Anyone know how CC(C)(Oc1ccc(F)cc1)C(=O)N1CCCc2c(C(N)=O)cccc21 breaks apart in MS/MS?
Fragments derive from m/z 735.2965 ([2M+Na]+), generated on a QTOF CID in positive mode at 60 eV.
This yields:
197.069 100.0
267.110 98.2 = C14H16N2NaO2+
225.065 48.2
379.143 25.4 = C20H21FN2NaO3+
253.095 8.3
199.085 4.2
174.092 2.9 = C11H12NO+
200.086 2.9
Ion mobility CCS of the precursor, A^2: 258.1
